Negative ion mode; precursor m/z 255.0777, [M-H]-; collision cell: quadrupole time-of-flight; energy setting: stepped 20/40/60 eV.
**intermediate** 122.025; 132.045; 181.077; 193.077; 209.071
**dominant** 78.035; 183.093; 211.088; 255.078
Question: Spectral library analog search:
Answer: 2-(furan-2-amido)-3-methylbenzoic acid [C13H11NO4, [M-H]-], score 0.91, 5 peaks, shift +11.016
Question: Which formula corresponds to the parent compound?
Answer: C14H12N2O3
Question: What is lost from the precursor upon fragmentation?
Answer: CO2 (carbon dioxide) to 211.088, CH2O2 (formic acid (or H2O + CO)) to 209.071
Question: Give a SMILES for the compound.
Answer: Cc1cccc(C(=O)O)c1NC(=O)c1ccncc1
